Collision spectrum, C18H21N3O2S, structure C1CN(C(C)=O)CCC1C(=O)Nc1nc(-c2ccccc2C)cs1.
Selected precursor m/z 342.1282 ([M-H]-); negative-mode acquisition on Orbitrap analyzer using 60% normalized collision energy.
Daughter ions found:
strong (>30%): 194.094 152.083
medium (5-30%): 188.042 [C10H8N2S-] 189.050 [C10H9N2S-] 147.028 41.014 71.991 57.976
